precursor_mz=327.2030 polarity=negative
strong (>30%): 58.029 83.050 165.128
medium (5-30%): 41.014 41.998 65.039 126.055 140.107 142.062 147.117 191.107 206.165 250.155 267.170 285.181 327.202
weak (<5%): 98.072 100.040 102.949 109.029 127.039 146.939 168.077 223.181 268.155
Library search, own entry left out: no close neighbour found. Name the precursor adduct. [M-H]-. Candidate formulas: C15H28N4O4 (-2.4 ppm), C15H31ClF2N2O (+3.0 ppm), C14H31F2N2O2P (+3.5 ppm); 7 CHNOPSFCl formulas within 5 ppm. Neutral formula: C15H28N4O4. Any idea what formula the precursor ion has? C15H27N4O4-. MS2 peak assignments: 165.128 C11H17O-; 83.050 C5H7O-; 58.029 C2H4NO-. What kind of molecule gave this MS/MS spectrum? Carboxylic acids and derivatives / Amino acids, peptides, and analogues. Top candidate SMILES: CCC(CC)C(NC(C)=O)C1C(N=C(N)N)CC(C(=O)O)C1O. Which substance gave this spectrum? Peramivir. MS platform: Orbitrap ID-X. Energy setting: NCE 30%.
